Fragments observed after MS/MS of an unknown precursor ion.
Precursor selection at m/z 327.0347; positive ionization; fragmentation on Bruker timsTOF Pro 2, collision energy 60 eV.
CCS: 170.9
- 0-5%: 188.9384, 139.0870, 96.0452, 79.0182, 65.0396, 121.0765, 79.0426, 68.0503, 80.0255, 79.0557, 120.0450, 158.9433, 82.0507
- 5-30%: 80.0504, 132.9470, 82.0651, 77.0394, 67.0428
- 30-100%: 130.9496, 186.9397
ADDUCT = [M+H]+
FORMULA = C13H15BrN2O3
GROUPS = amide, furan, aryl bromide
SMILES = CCc1noc(C)c1CNC(=O)c1cc(C)c(Br)o1
